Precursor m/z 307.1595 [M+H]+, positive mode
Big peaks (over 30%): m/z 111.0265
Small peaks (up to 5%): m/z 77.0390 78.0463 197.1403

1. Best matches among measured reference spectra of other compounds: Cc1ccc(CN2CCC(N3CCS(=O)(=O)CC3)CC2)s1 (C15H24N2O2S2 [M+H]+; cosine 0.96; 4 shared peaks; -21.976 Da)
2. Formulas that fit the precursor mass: C10H17F3N8 (-2.0 ppm), C15H22N4OS (+2.6 ppm), C10H22F4N4S (+6.8 ppm), C12H18N8O2 (-10.0 ppm); 27 CHNOPSFCl formulas within 10 ppm
3. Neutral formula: C15H22N4OS
4. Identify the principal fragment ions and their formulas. 197.1403 C9H17N4O+, 111.0265 C6H7S+, 77.0390 C6H5+
5. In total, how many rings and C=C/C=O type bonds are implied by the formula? 7
6. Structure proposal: Cc1ccc(CN2CCC(c3nc(N(C)C)no3)CC2)s1
7. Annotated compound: N,N-dimethyl-5-{1-[(5-methylthiophen-2-yl)methyl]piperidin-4-yl}-1,2,4-oxadiazol-3-amine
8. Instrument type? Bruker timsTOF Pro 2
9. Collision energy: 20/40/60 eV combined
10. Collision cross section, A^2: 171.4
